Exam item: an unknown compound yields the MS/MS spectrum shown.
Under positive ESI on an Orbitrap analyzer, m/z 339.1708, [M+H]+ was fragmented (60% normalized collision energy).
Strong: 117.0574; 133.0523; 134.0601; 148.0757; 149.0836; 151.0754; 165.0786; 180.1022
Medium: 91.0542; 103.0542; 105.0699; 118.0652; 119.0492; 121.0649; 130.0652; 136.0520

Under [M+H]+, neutral M equals 339.1708 - 1.0073 = 338.1635 Da.
Searched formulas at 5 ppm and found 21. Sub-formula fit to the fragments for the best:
C20H22N2O3 +1.4 ppm, 100%
C17H23FN2O4 -2.0 ppm, 100%
C14H23N6O2P +4.5 ppm, 100%
Equal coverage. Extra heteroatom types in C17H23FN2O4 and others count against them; C20H22N2O3 stands (+1.4 ppm, RDBE 11).
How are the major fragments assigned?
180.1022 C10H14NO2+, loss of C10H9NO
151.0754 C9H11O2+, loss of C11H12N2O
149.0836 C9H11NO+, loss of C11H12NO2
148.0757 C9H10NO+, loss of C11H13NO2
130.0652 C9H8N+, loss of C11H15NO3; indolylmethyl (quinolinium)
119.0492 C8H7O+, loss of C12H16N2O2
117.0574 C8H7N+, loss of C12H16NO3
105.0699 C8H9+, loss of C12H14N2O3
91.0542 C7H7+, loss of C13H16N2O3; benzyl/tropylium
Fragmentation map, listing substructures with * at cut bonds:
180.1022 *NCC(*)c1cccc(OC)c1OC
151.0754 *C(*)c1cccc(OC)c1OC
130.0652 *C(*)c1c[nH]c2ccccc12
117.0574 *c1c[nH]c2ccccc12
Confirmed: c1(C(CNC(C)=O)c2c[nH]c3ccccc23)cccc(OC)c1OC (C20H22N2O3).
